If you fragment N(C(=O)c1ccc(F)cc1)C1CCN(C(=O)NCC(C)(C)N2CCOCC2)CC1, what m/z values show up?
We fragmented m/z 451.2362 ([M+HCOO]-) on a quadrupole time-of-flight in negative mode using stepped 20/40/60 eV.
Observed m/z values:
221.1101, 999 / 405.2313, 430 / 95.0302, 77
